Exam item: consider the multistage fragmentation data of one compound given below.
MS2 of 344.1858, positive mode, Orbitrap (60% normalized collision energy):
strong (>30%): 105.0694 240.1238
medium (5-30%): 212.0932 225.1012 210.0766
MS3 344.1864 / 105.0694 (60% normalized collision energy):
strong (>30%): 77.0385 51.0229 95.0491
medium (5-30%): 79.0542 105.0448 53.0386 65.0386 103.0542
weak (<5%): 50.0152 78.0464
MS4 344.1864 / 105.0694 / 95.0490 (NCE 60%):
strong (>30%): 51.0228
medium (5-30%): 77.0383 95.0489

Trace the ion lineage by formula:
C21H22N5+, minus C13H13N5 gives C8H9+
Adduct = [M+H]+
Formula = C21H21N5
Smiles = CCc1ccc(Nc2ncnc3c2cnn3Cc2ccc(C)cc2)cc1
